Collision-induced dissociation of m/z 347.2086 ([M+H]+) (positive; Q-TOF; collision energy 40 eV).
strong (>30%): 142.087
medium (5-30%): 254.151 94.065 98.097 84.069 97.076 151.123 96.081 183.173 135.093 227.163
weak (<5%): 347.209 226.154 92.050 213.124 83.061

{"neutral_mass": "346.2005", "formula": "C18H26N4O3", "fragments": "254.151 C12H20N3O3+, 151.123 C9H15N2+, 142.087 C7H12NO2+, 98.097 C6H12N+, 97.076 C5H9N2+, 96.081 C6H10N+, 94.065 C6H8N+, 84.069 C4H8N2+", "groups": "carboxylic acid; lactam; tertiary amine; pyridine; piperazine", "smiles": "C(c1cccnc1)N1CCN(C2CCCCN(CC(=O)O)C2=O)CC1"}
